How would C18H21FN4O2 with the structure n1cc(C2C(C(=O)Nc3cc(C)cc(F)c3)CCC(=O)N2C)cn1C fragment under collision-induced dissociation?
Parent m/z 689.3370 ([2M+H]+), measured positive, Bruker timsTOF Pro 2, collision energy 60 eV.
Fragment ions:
HIGH: m/z 220.108 [C11H14N3O2+]
MID: m/z 121.076 [C7H9N2+]; 163.089; 178.096 [C9H12N3O+]; 178.100; 192.115
